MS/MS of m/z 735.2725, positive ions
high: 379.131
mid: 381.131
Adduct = [2M+Na]+
Formula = C16H24N2O5S
Instrument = Bruker timsTOF Pro 2
Collision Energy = 40 eV
Ccs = 277.7
